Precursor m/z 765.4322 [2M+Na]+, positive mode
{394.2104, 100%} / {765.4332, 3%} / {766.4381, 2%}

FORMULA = C21H29N3O3
INSTRUMENT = Bruker timsTOF Pro 2
COLLISION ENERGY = stepped 20/40/60 eV
CCS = 267.4
